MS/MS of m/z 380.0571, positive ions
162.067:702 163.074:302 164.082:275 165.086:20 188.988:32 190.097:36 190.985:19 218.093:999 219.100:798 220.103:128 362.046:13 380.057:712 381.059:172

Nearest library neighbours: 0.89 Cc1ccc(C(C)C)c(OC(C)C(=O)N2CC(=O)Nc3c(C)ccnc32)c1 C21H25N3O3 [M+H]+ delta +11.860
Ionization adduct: [M+H]+
Which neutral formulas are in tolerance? C17H15Cl2N3O3 (+2.0 ppm), C12H13F3N5O2PS (+4.9 ppm), C12H21Cl2FNO5P (-5.3 ppm), C14H19Cl2N3O3S (-6.8 ppm), C18H9F4NO4 (+8.1 ppm); 159 CHNOPSFCl formulas within 10 ppm
Which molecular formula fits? C17H15Cl2N3O3
Key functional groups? amide, lactam, benzene ring, pyridine, aryl chloride
Identify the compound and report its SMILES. Cc1ccnc2c1NC(=O)CN2C(=O)C(C)Oc1cccc(Cl)c1Cl
Instrument: Bruker timsTOF Pro 2
Which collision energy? 20 eV
CCS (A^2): 183.3
